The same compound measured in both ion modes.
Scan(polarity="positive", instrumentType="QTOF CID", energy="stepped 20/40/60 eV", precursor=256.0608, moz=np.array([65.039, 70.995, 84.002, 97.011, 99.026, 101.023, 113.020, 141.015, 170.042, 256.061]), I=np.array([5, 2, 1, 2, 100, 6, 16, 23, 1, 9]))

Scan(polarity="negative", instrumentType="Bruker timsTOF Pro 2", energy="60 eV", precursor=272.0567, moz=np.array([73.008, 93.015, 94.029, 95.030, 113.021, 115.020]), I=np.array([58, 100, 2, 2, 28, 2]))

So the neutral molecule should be 273.0641 from 256.0608 as [M+H-H2O]+; 273.0640 from 272.0567 as [M-H]-.
1. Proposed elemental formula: C12H13F2NO2S
2. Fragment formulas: from the [M-H]- precursor, 113.021 C6H3F2-, 93.015 C6H2F-, 73.008 C6H-
3. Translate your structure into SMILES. O=C(NCC1(O)CCSC1)c1cccc(F)c1F
